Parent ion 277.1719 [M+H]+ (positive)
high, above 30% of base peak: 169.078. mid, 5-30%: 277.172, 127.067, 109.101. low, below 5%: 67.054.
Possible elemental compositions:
C14H26FO2P (-3.0 ppm), C16H21FN2O (+3.0 ppm), C9H18F2N8 (+8.6 ppm), C13H25FN2OS (-9.2 ppm), C11H24N4O2S (+9.5 ppm); 13 CHNOPSFCl formulas within 10 ppm
Give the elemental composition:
C16H21FN2O
Main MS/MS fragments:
169.078 C8H10FN2O+; 127.067 C6H8FN2+; 109.101 C8H13+
Report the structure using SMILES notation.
CC(=O)Nc1cc(NC2CCC3CCCC32)ccc1F
MS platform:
Bruker timsTOF Pro 2
Energy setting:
20 eV
Collision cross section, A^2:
167.9
